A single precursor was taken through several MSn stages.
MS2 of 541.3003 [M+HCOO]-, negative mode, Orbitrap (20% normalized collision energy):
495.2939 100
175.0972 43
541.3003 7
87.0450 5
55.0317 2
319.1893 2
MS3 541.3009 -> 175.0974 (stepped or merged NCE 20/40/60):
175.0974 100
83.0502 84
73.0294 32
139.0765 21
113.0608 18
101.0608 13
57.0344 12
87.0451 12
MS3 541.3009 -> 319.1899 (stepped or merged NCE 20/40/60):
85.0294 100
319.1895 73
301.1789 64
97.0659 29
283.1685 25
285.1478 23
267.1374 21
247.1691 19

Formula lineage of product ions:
C28H45O10- -(C20H30O6)-> C8H15O4-
C28H45O10- -(C9H18O6)-> C19H27O4-
What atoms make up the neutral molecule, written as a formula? C27H44O8. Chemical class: Steroids and steroid derivatives / Bile acids, alcohols and derivatives. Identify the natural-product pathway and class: Terpenoids; Steroids. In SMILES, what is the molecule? CC(O)(CO)CCC(O)C(C)(O)C1CCC2(O)C3=CC(=O)C4CC(O)C(O)CC4(C)C3CCC12C.
